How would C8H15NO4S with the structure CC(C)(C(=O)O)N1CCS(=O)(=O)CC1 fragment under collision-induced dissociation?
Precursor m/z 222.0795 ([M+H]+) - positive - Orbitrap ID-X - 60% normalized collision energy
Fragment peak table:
short [0-5%]: 44.0493 [C2H6N+]
medium [5-30%]: 41.0384 [C3H5+] 42.0336 [C2H4N+] 43.0177 [C2H3O+] 45.0333 [C2H5O+] 55.0540 [C4H7+] 57.0570 [C3H7N+] 58.0648 [C3H8N+] 68.0491 [C4H6N+] 78.9845 [CH3O2S+] 83.0726 [C5H9N+] 85.0883 [C5H11N+] 107.0159 [C3H7O2S+] 110.0962 [C7H12N+] 136.0425 [C4H10NO2S+]
tall [30-100%]: 56.0492 [C3H6N+] 59.0489 [C3H7O+] 70.0648 [C4H8N+] 84.0804 [C5H10N+] 176.0741 [C7H14NO2S+]
